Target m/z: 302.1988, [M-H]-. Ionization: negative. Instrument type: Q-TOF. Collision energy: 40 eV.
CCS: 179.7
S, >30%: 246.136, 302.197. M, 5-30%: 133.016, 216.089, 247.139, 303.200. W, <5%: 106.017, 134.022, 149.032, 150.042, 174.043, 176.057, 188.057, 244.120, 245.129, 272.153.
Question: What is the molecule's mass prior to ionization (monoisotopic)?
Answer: 303.2059
Question: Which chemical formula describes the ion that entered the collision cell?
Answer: C16H24N5O-
Question: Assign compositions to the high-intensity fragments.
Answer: 246.136 C12H16N5O-; 216.089 C10H10N5O-; 133.016 C5HN4O-
Question: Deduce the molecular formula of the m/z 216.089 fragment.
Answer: C10H10N5O-
Question: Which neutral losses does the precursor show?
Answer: C4H8 (butene) to 246.136
Question: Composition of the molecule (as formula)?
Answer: C16H25N5O
Question: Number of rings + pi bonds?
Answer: 7
Question: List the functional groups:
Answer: aniline nitrogen; piperidine; pyrazole; pyrimidine
Question: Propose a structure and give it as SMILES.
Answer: CCC1CCCN(c2nc3c(cnn3C(C)(C)C)c(=O)[nH]2)C1
